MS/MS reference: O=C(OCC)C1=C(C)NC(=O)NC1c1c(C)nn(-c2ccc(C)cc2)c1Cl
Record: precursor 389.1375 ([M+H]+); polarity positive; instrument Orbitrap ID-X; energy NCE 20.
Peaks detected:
389.137|1000 C19H22ClN4O3+;207.068|393 C11H12ClN2+;183.076|160 C8H11N2O3+;346.131|79 C18H21ClN3O2+;300.090|50 C16H15ClN3O+;310.155|37 C18H20N3O2+;282.124|31 C16H16N3O2+;372.110|22 C19H19ClN3O3+
